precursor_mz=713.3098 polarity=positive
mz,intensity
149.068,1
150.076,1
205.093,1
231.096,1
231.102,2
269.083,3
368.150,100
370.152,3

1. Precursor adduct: [2M+Na]+
2. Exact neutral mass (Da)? 345.1601
3. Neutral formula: C17H20FN5O2
4. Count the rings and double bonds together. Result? 10
5. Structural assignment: CCNC(=O)C1CN(C(=O)c2nnn(Cc3ccc(F)cc3)c2C)C1
6. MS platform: Bruker timsTOF Pro 2
7. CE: 60 eV
8. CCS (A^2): 261.4
